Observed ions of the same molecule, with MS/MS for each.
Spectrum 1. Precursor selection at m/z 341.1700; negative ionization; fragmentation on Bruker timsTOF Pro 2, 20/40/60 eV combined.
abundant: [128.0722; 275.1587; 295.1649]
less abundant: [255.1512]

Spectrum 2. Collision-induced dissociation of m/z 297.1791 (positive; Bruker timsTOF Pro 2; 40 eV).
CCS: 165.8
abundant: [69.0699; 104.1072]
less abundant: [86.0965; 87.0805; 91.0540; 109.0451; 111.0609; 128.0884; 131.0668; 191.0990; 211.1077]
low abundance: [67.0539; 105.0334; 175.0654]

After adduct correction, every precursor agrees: 296.1718 from 341.1700 as [M+HCOO]-, 296.1718 from 297.1791 as [M+H]+.
{"formula": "C13H23F3N2O2", "fragments": "from the [M+HCOO]- precursor, 295.1649 C13H22F3N2O2-; 255.1512 C13H20FN2O2-; 128.0722 C6H10NO2-", "smiles": "CC(C)C(CO)NC(=O)NC(C1CCCC1)C(F)(F)F"}
